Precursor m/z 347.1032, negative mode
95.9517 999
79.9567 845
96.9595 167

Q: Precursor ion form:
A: [M-H]-
Q: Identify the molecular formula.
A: C12H20N4O6S
Q: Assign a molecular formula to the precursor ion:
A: C12H19N4O6S-
Q: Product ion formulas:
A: 96.9595 HO4S-, 95.9517 O4S-, 79.9567 O3S-
Q: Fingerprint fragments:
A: 96.9595 = hydrogen sulfate, 79.9567 = SO3 radical anion
Q: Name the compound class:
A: Carboxylic acids and derivatives
Q: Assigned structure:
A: O=C(NC1CCNCC1)C1CCC2CN1C(=O)N2OS(=O)(=O)O
Q: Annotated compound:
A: Relebactam
Q: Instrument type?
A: Orbitrap ID-X
Q: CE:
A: NCE 60%
